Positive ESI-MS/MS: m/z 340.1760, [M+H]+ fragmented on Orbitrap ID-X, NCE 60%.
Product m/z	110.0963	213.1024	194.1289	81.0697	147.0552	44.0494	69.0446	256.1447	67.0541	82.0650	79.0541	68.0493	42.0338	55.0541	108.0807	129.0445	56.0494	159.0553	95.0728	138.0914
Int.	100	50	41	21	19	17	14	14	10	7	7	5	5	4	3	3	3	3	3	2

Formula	C18H21N5O2
Smiles	Cc1noc(CN2CCC(Cn3cnc4ccccc4c3=O)CC2)n1
